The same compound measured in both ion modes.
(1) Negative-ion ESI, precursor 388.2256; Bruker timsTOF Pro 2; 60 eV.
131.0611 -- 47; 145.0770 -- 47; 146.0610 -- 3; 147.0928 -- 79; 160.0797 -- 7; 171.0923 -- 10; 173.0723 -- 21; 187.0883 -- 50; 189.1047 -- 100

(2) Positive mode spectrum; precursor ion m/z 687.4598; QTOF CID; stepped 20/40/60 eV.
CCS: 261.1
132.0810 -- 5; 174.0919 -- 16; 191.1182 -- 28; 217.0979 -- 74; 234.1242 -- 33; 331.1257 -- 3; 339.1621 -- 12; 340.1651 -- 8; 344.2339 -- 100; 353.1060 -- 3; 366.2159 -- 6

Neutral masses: 343.2274 from 388.2256 as [M+HCOO]-, 343.2263 from 687.4598 as [2M+H]+.
Q: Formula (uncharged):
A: C20H29N3O2
Q: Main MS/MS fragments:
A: from the [2M+H]+ precursor, 344.2339 C20H30N3O2+; 234.1242 C12H16N3O2+; 217.0979 C12H13N2O2+; 191.1182 C11H15N2O+; 174.0919 C11H12NO+
Q: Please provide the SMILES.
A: CC(=O)Nc1cccc2c1CCN(C(=O)NC1CCCCCCC1)C2
